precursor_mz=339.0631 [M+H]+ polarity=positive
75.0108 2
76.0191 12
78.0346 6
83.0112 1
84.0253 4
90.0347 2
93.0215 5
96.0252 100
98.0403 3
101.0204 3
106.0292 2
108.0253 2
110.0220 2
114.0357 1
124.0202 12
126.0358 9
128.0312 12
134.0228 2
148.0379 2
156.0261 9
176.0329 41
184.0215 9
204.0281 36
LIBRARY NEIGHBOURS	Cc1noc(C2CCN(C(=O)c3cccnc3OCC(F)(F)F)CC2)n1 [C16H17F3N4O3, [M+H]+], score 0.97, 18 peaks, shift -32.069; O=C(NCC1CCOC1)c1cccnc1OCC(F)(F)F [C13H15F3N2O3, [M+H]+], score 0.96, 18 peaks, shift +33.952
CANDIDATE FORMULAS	C12H13F3N2O4S (+3.0 ppm), C12H16F2N2O3S2 (-3.6 ppm), C9H12ClFN6O5 (+4.9 ppm), C11H15FN2O7S (-7.6 ppm), C12H16ClF5OS (+8.2 ppm); 127 CHNOPSFCl formulas within 10 ppm
FORMULA	C12H13F3N2O4S
FRAGMENTS	176.0329 C7H5F3NO+, 128.0312 C6H4F2N+, 101.0204 C2H4F3O+
SMILES	O(CC(F)(F)F)c1ncccc1C(=O)NC1CCS(=O)(=O)C1
INSTRUMENT	Bruker timsTOF Pro 2
COLLISION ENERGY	60 eV
CCS	166.8
